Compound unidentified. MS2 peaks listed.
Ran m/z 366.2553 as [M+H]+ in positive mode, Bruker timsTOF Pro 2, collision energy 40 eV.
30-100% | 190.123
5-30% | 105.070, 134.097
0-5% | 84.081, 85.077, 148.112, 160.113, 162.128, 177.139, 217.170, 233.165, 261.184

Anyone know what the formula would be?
C23H31N3O
Connectivity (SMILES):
Cc1ccccc1CC(=O)NCCCN1CCN(C)CC1c1ccccc1
